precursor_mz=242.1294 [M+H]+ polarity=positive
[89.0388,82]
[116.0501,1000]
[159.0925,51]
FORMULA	C14H15N3O
FRAGMENTS	159.0925 C10H11N2+, 116.0501 C8H6N+, 89.0388 C7H5+
SMILES	Cc1cc(CN(C)Cc2ccccc2C#N)no1
INSTRUMENT	Bruker timsTOF Pro 2
COLLISION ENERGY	40 eV
CCS	153.2
